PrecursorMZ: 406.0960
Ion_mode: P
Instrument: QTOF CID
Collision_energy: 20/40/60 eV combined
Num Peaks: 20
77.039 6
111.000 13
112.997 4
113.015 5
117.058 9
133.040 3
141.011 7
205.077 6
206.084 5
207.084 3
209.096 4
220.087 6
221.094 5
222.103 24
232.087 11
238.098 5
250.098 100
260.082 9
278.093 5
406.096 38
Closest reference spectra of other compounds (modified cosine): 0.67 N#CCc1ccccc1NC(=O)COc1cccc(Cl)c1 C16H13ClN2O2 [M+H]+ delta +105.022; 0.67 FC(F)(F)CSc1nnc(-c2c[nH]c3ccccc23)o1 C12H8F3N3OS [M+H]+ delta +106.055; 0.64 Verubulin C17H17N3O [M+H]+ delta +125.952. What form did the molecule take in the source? [M+H]+. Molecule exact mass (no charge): 405.0880. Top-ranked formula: C22H16ClN3O3. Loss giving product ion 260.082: C6H7ClO2. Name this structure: 2-(2-chlorophenoxy)-N-[2-(3-oxo-3,4-dihydroquinoxalin-2-yl)phenyl]acetamide. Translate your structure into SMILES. O=C(COc1ccccc1Cl)Nc1ccccc1-c1nc2ccccc2[nH]c1=O.
